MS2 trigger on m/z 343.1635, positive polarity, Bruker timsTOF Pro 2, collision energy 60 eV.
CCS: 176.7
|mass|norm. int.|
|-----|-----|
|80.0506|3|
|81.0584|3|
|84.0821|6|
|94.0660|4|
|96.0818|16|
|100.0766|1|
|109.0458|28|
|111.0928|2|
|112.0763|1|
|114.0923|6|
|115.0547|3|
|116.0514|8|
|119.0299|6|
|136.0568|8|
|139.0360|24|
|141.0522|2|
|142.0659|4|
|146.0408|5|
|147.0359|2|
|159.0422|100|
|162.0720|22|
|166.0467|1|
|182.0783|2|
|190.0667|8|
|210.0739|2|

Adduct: [M+H]+
Formula: C17H21F3N2O2
Name: 1-{6-methyl-octahydro-2H-pyrido[4,3-b][1,4]oxazin-4-yl}-2-[2-(trifluoromethyl)phenyl]ethan-1-one
Smiles: C(C(=O)N1CCOC2CCN(C)CC21)c1ccccc1C(F)(F)F
